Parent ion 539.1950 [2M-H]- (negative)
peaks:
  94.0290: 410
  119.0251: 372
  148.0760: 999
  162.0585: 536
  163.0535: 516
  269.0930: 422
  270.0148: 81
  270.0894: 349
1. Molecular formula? C15H14N2O3
2. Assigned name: N-(3,4-dihydro-2H-1-benzopyran-3-yl)-6-hydroxypyridine-3-carboxamide
3. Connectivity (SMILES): c1cc(C(=O)NC2COc3ccccc3C2)cnc1O
4. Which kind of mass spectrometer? Bruker timsTOF Pro 2
5. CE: 60 eV
6. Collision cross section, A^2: 257.7
